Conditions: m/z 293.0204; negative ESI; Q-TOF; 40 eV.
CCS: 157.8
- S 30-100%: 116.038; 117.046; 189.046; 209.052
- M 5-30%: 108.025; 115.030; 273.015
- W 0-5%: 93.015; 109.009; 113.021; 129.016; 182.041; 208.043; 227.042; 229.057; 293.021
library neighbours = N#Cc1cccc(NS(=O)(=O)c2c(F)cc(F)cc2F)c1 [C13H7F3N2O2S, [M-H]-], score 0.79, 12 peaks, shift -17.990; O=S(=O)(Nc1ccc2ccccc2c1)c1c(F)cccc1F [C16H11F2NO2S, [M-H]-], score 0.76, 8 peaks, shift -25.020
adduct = [M-H]-
formula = C13H8F2N2O2S
fragments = 273.015 C13H6FN2O2S-; 117.046 C7H5N2-; 116.038 C7H4N2-; 115.030 C7H3N2-; 113.021 C6H3F2-
neutral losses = FH (hydrogen fluoride) to 273.015
smiles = N#Cc1cccc(NS(=O)(=O)c2ccc(F)cc2F)c1
